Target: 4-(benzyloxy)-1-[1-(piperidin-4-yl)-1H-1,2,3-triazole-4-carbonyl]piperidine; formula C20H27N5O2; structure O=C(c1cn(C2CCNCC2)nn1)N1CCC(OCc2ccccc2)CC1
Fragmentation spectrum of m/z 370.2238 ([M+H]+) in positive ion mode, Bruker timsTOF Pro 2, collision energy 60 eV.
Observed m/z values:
(82.0661,125) | (84.0817,314) | (91.0552,1000) | (123.0920,24)
CCS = 193.4
